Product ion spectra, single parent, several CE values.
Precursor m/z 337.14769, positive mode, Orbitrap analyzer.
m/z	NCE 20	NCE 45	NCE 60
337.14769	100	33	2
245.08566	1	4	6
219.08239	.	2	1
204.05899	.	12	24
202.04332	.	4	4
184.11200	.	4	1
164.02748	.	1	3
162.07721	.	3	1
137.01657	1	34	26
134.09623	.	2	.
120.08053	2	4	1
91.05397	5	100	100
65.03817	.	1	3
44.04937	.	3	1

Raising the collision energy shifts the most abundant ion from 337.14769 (C19H21N4S+) to 91.05397 (C7H7+).
1. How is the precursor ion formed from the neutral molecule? [M+H]+
2. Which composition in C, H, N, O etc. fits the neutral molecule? C19H20N4S
3. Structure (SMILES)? c1ccc(CN2CC3CN(c4nc5cnccc5s4)CC3C2)cc1
